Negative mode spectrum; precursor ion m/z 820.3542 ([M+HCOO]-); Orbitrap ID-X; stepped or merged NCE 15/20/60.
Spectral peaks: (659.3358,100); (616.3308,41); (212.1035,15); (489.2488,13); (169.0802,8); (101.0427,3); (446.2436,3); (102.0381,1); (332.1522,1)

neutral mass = 775.3550
precursor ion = C41H54N7O7S2-
fragments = 212.1035 C9H14N3O3-, 169.0802 C8H13N2S-
formula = C40H53N7O5S2
class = Organic acids and derivatives > Carboxylic acids and derivatives > Amino acids, peptides, and analogues
groups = amide; tertiary amine; urea; carbamate; benzene ring; morpholine; thiazole
smiles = c1(CC(CCC(Cc2ccccc2)NC(=O)C(CCN2CCOCC2)NC(=O)N(C)Cc2csc(C(C)C)n2)NC(=O)OCc2cncs2)ccccc1
name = Cobicistat
